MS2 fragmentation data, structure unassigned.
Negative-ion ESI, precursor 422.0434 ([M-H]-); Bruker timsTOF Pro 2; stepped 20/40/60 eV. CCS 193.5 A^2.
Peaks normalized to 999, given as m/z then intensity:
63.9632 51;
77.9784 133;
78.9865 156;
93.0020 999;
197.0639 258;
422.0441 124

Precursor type [M-H]-; M(neutral) = 422.0434 + 1.0073 = 423.0507 Da.
The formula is C19H22BrNO3S (+0.7 ppm, RDBE 9).
Identify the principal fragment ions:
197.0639 C10H13O2S-, loss of C9H8BrNO
93.0020 C2H5O2S-, loss of C17H16BrNO
78.9865 CH3O2S-, loss of C18H18BrNO
77.9784 CH2O2S-, loss of C18H19BrNO
63.9632 O2S-, loss of C19H21BrNO
Explained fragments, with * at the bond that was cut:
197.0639 *CS(=O)(=O)CCCc1ccccc1
Spectrum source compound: CC(NC(=O)CS(=O)(=O)CCCc1ccccc1)c1cccc(Br)c1, C19H22BrNO3S.
